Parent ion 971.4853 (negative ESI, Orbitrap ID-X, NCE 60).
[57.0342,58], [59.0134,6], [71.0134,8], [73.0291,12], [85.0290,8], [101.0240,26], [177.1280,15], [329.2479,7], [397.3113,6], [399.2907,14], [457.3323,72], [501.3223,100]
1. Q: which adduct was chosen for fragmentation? [M-H]-
2. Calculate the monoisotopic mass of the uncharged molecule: 972.4930
3. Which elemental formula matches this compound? C48H76O20
4. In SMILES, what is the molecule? C1(O)C(OC2C(CO)OC(OCC3OC(OC(=O)C45CCC(C(=C)C)C4C4CC(O)C6C7(C)C(CC(=O)O)OC(C)(C)C7CCC6(C)C4(C)CC5)C(O)C(O)C3O)C(O)C2O)OC(C)C(O)C1O
5. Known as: Isochiisanoside
6. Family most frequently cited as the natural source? Araliaceae
